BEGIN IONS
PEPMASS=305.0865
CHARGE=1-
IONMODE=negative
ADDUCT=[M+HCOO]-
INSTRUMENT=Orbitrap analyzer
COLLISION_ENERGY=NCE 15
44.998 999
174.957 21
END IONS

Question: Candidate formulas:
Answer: C10H11F3N4O (-0.8 ppm), C10H19F3S2 (+1.0 ppm), C12H15ClF2N2 (-3.4 ppm), C13H10F2N4 (+3.6 ppm), C15H16O2S (+4.6 ppm); 13 CHNOPSFCl formulas within 5 ppm
Question: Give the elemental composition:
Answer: C10H11F3N4O
Question: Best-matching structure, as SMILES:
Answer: O=C(C1CC1)N1CCn2c(nnc2C(F)(F)F)C1
